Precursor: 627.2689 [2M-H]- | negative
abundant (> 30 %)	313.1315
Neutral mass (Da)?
314.1379
Formula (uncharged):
C16H18N4O3
Assign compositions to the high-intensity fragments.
313.1315 C16H17N4O3-
Which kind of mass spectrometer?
Bruker timsTOF Pro 2
CE:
20 eV
Collision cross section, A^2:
233.7
